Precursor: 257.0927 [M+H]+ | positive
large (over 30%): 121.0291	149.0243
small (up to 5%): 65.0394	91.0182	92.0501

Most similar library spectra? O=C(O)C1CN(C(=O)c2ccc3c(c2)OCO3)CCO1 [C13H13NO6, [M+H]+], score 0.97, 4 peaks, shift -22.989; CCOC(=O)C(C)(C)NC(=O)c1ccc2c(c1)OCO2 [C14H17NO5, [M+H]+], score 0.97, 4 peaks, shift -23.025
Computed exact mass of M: 256.0848
Assigned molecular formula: C14H12N2O3
What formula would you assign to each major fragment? 149.0243 C8H5O3+, 121.0291 C7H5O2+
How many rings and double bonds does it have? 10
Candidate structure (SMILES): O=C(NCc1ccccn1)c1ccc2c(c1)OCO2
Instrument: Bruker timsTOF Pro 2
Energy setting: 60 eV
CCS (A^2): 155.6
